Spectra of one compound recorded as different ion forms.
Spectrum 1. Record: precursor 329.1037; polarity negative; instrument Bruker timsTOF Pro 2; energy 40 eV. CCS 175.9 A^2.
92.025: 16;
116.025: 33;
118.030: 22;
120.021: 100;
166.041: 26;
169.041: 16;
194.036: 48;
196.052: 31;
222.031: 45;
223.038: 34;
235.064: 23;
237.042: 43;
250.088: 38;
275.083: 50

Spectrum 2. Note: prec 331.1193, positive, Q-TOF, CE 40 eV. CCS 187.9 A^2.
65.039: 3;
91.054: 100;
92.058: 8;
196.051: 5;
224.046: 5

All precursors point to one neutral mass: 330.1110 from 329.1037 as [M-H]-; 330.1120 from 331.1193 as [M+H]+.
Formula: C19H14N4O2
Fragment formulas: from the [M+H]+ precursor, 224.046 C12H6N3O2+, 196.051 C11H6N3O+, 91.054 C7H7+
Annotation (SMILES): N#Cc1cnc(Oc2cccc(C(=O)NCc3ccccc3)c2)cn1
Give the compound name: N-benzyl-3-[(5-cyanopyrazin-2-yl)oxy]benzamide
